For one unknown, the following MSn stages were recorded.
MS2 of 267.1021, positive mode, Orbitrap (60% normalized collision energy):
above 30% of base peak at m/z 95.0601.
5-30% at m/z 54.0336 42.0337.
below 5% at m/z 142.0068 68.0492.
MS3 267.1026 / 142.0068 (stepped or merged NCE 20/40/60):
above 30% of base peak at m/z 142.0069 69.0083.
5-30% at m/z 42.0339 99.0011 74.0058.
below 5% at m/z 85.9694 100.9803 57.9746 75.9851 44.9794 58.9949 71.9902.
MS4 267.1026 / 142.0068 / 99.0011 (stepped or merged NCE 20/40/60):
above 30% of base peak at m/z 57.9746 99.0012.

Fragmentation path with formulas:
C10H15N6OS+, minus C6H11N3 gives C4H4N3OS+, minus CHNO gives C3H3N2S+
adduct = [M+H]+
formula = C10H14N6OS
smiles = Cc1nnc(NC(=O)N(C)Cc2cnn(C)c2)s1
